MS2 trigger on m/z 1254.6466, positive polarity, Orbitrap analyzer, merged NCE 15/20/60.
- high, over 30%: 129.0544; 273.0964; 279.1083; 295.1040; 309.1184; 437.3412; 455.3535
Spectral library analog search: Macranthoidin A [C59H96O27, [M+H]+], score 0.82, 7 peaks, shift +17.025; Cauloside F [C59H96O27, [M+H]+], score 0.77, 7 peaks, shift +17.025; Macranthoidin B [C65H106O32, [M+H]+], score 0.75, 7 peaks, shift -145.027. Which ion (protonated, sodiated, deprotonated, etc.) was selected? [M+NH4]+. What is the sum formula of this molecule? C59H96O27. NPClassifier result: Terpenoids > Triterpenoids > Oleanane triterpenoids. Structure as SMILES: CC1OC(OC2C(CO)OC(OCC3OC(OC(=O)C45CCC(C)(C)CC4C4=CCC6C7(C)CCC(OC8OCC(O)C(OC9OC(CO)C(O)C(O)C9O)C8O)C(C)(CO)C7CCC6(C)C4(C)CC5)C(O)C(O)C3O)C(O)C2O)C(O)C(O)C1O. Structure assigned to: leiyemudanoside B. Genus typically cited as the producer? Akebia.
